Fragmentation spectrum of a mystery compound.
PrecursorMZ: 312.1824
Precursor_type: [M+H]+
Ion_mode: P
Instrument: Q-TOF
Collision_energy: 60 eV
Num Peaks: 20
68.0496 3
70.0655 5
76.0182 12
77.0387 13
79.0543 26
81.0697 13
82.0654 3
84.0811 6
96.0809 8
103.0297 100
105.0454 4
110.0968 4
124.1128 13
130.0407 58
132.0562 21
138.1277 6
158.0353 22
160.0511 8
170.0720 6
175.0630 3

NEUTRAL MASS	311.1746
PRECURSOR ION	C17H22N5O+
FRAGMENTS	158.0353 C8H4N3O+, 132.0562 C7H6N3+, 130.0407 C7H4N3+, 124.1128 C8H14N+, 96.0809 C6H10N+, 81.0697 C6H9+, 79.0543 C6H7+, 77.0387 C6H5+
DIAGNOSTIC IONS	84.0811 = tetrahydropyridinium (piperidine type)
FORMULA	C17H21N5O
RDBE	10
GROUPS	amide; tertiary amine; pyridine; piperidine
SMILES	O=C(NCC1CCCCN1C1CC1)c1cnc2nccnc2c1
